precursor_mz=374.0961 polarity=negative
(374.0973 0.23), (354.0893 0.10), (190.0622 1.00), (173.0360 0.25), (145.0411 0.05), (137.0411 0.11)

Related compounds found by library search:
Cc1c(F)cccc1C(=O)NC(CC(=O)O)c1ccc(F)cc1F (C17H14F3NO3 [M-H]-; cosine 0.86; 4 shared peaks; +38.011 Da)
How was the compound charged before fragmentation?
[M-H]-
Formula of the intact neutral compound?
C18H15F2N3O4
Annotate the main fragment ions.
354.0893 C18H13FN3O4-; 190.0622 C9H8N3O2-; 173.0360 C9H5N2O2-; 145.0411 C8H5N2O-; 137.0411 C8H6FO-
Losses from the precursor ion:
FH (hydrogen fluoride) to 354.0893
Structure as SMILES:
O=C(O)CC(NC(=O)Cn1c(=O)[nH]c2ccccc21)c1ccc(F)cc1F
Instrument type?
Bruker timsTOF Pro 2
Which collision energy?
20 eV
CCS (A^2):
180.9
